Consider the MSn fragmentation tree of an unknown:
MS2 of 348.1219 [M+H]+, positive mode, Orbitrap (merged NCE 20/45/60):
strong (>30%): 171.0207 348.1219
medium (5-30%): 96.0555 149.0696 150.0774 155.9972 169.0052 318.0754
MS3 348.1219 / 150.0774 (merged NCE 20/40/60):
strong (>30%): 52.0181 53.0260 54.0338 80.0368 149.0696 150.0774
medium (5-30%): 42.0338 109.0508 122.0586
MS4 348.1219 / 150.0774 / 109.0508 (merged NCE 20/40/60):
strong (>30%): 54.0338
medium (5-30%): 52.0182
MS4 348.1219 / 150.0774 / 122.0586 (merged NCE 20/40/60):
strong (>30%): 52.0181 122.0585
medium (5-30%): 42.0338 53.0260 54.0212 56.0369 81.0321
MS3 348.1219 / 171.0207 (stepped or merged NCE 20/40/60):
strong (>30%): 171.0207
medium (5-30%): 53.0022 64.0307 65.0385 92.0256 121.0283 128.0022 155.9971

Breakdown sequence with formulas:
C16H19ClN5O2+, minus C10H11ClO2 gives C6H8N5+, minus C2H3N gives C4H5N4+
C16H19ClN5O2+, minus C10H11ClO2 gives C6H8N5+, minus CH2N gives C5H6N4+
C16H19ClN5O2+, minus C8H11N5 gives C8H8ClO2+
Q: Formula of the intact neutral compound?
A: C16H18ClN5O2
Q: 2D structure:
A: CCOc1c(Cl)cc(CNc2ccc3nc(C)nn3n2)cc1OC
